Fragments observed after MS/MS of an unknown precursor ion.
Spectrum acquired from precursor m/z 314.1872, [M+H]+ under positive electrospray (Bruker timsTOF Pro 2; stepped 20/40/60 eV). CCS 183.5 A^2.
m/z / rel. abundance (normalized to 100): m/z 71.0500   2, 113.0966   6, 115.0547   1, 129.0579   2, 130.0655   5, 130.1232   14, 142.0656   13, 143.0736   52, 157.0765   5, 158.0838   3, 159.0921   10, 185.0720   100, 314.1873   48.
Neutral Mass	313.1790
Precursor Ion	C18H24N3O2+
Fragments	185.0720 C11H9N2O+, 143.0736 C10H9N+, 130.1232 C7H16NO+
Formula	C18H23N3O2
Rdbe	9
Groups	urea; benzene ring; pyridine
Smiles	CCC(NC(=O)NCc1ccc2ncccc2c1)C1CCCO1
Name	3-[1-(oxolan-2-yl)propyl]-1-[(quinolin-6-yl)methyl]urea
